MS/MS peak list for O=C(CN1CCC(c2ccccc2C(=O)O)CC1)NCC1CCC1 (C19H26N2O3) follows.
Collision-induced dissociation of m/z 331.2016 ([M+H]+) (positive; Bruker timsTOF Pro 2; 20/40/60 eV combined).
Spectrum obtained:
91.055 68
115.055 20
128.063 54
129.070 96
131.086 67
157.065 21
200.108 60
218.118 676
313.192 23
331.203 999
Collision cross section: 190.4
